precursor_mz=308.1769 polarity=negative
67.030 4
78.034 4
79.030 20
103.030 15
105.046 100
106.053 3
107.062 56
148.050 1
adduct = [M-H]-
candidate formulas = C19H23N3O (+0.2 ppm), C9H21F2N9O (+1.5 ppm), C14H23F4N3 (+4.4 ppm), C12H20FN9 (+5.2 ppm), C18H28ClNO (-5.7 ppm); 16 CHNOPSFCl formulas within 10 ppm
formula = C19H23N3O
fragments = 107.062 C6H7N2-; 106.053 C6H6N2-; 105.046 C6H5N2-; 103.030 C6H3N2-; 79.030 C4H3N2-; 78.034 C5H4N-
smiles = Cc1cccc(C2(NC(=O)C(C)c3cncnc3)CCCC2)c1
instrument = Bruker timsTOF Pro 2
collision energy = 60 eV
ccs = 176.4
